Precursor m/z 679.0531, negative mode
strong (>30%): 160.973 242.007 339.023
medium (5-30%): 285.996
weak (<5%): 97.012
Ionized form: [2M-H]-. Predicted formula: C12H12N4O4S2. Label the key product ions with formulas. 285.996 C9H8N3O4S2-, 242.007 C8H8N3O2S2-, 160.973 C5H5O2S2-, 97.012 C5H5S-. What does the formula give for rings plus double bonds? 9. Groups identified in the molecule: carboxylic acid; nitrile; sulfonamide; thiophene; pyrazole. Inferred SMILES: Cc1sc(C(=O)O)cc1S(=O)(=O)Nc1ccn(CCC#N)n1. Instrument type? Bruker timsTOF Pro 2. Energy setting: 20/40/60 eV combined. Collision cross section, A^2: 233.6.
